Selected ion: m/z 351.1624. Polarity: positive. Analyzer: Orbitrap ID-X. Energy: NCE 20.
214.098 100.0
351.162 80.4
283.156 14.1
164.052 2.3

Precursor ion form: [M+H]+. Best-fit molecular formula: C17H20F2N4O2. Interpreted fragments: 283.156 C16H19N4O+, 214.098 C12H12N3O+. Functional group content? amide, pyridine, pyrrolidine, pyrazole. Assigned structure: CC(C)c1c(C(=O)N2CCC(OC(F)F)C2)cnn1-c1ccccn1.
